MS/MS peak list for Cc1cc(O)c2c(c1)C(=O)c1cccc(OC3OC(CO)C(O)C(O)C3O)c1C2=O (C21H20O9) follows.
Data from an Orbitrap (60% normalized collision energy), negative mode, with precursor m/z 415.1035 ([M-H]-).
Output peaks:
DOMINANT [over 30%] at m/z 253.0491 [C15H9O4-].
INTERMEDIATE [5 to 30%] at m/z 225.0544 [C14H9O3-], 239.0700 [C15H11O3-].
MINOR [up to 5%] at m/z 249.0544 [C16H9O3-], 266.0570 [C16H10O4-], 277.0491 [C17H9O4-].
